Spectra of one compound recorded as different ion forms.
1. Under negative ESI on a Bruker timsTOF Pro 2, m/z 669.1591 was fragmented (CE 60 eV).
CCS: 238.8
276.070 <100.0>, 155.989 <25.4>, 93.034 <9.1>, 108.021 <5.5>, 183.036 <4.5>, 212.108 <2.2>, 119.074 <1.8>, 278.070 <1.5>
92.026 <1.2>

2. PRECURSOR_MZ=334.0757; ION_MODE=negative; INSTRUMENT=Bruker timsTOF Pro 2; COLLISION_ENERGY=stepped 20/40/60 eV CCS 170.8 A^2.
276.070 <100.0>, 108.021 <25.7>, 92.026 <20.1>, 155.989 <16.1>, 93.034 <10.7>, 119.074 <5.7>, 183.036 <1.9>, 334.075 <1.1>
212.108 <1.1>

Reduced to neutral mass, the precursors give 335.0832 from 669.1591 as [2M-H]-; 335.0830 from 334.0757 as [M-H]-.
{"formula": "C16H17NO5S", "fragments": "from the [2M-H]- precursor, 276.070 C14H14NO3S-, 183.036 C8H9NO2S-, 155.989 C6H4O3S-, 93.034 C6H5O-", "smiles": "Cc1ccc(NS(=O)(=O)c2ccc(OCC(=O)O)cc2)cc1C"}
